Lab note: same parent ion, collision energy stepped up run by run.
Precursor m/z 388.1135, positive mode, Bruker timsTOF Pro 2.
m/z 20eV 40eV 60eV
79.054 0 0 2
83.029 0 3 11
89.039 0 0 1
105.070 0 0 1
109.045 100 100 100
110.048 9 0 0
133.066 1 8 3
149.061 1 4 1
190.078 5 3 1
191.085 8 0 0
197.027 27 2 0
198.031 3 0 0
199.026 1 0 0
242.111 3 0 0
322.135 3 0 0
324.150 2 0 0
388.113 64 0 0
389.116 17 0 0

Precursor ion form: [M+H]+
So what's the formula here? C19H18FN3O3S
SMILES: c1cc(Cn2nccc2NS(=O)(=O)c2ccc3c(c2)CC(C)O3)ccc1F
Known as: N-{1-[(4-fluorophenyl)methyl]-1H-pyrazol-5-yl}-2-methyl-2,3-dihydro-1-benzofuran-5-sulfonamide
